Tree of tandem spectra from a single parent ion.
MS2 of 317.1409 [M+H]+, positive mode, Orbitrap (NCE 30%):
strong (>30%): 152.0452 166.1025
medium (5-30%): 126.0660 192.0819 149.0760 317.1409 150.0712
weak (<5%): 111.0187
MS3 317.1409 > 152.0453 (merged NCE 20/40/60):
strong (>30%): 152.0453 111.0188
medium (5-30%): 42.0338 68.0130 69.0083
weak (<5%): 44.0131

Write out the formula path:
C16H18FN4O2+ -(C10H12FN)-> C6H6N3O2+
Chemical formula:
C16H17FN4O2
Structure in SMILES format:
N(C(=O)N1CCc2cccc(F)c2C1C)c1cc(OC)ncn1
